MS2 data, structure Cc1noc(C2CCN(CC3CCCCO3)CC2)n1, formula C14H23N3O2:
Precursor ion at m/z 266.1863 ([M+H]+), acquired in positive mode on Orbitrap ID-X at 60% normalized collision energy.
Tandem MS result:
{[42.0338, 0.14] [43.0178, 0.92] [44.0495, 0.21] [53.0385, 0.18] [55.0542, 0.52] [67.0541, 0.29] [69.0446, 0.90] [69.0697, 0.17] [79.0541, 0.67] [80.0494, 0.17] [81.0697, 1.00] [82.0650, 0.25] [83.0239, 0.29] [84.0807, 0.24] [94.0650, 0.27] [96.0807, 0.73] [108.0807, 0.18] [137.0710, 0.69] [180.1133, 0.63] [182.1541, 0.17]}
